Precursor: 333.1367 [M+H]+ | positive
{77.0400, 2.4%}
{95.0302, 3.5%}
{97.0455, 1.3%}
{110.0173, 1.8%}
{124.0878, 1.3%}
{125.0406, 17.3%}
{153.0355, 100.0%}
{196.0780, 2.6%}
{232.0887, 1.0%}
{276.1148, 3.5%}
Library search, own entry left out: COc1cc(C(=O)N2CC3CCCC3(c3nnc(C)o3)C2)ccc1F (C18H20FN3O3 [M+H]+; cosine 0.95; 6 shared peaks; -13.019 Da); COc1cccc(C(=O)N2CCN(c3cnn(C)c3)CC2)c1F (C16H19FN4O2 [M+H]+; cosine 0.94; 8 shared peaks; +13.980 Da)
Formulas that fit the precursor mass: C16H17FN4O3 (+2.9 ppm), C16H20N4O2S (-3.8 ppm), C11H24O11 (-7.3 ppm), C9H14F2N10O2 (+7.5 ppm), C14H17ClN8 (+8.9 ppm); 64 CHNOPSFCl formulas within 10 ppm
Elemental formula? C16H17FN4O3
Which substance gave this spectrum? 4-(4-fluoro-3-methoxybenzoyl)-1-(1-methyl-1H-pyrazol-4-yl)piperazin-2-one
Canonical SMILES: COc1cc(C(=O)N2CCN(c3cnn(C)c3)C(=O)C2)ccc1F
Instrument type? Bruker timsTOF Pro 2
Which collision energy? 40 eV
CCS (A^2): 187.2
